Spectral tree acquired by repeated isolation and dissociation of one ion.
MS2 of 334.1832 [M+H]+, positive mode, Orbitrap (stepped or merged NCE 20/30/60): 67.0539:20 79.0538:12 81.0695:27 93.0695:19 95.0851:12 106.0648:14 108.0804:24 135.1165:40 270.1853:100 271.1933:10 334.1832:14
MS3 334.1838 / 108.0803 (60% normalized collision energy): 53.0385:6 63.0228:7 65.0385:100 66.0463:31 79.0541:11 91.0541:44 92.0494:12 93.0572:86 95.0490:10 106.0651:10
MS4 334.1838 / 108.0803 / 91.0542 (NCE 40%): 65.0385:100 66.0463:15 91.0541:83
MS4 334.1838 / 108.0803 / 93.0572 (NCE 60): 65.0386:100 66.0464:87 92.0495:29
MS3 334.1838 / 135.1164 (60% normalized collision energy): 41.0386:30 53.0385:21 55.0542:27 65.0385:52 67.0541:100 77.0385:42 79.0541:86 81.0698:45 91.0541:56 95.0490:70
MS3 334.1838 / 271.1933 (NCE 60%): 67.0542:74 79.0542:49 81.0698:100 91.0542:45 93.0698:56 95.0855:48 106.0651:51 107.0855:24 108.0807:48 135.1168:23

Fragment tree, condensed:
C19H28NO2S+, minus C12H18O2S gives C7H10N+, minus H3N gives C7H7+
C19H28NO2S+, minus C12H18O2S gives C7H10N+, minus CH3 gives C6H7N+
C19H28NO2S+, minus C9H13NO2S gives C10H15+
C19H28NO2S+, minus CH3OS gives C18H25NO+
Neutral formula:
C19H27NO2S
Proposed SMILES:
C[S+]([O-])Cc1cccc(NC(=O)C2CCC3CCCCC3C2)c1
Give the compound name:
N-[3-(methanesulfinylmethyl)phenyl]-decahydronaphthalene-2-carboxamide
